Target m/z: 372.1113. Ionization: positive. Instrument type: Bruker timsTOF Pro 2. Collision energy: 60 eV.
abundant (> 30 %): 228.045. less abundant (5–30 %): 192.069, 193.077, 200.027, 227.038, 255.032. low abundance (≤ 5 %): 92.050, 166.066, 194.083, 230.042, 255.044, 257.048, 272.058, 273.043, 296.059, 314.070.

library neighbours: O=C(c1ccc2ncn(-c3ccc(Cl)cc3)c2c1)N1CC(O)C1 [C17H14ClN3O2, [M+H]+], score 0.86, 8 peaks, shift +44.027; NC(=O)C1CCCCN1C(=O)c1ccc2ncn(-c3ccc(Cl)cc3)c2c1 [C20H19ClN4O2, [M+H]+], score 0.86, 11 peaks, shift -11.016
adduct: [M+H]+
formula: C19H18ClN3O3
precursor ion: C19H19ClN3O3+
fragments: 257.048 C14H10ClN2O+; 255.032 C14H8ClN2O+; 227.038 C13H8ClN2+; 193.077 C13H9N2+; 192.069 C13H8N2+
rdbe: 12
smiles: O=C(c1ccc2ncn(-c3ccc(Cl)cc3)c2c1)N1CC(O)CC1CO
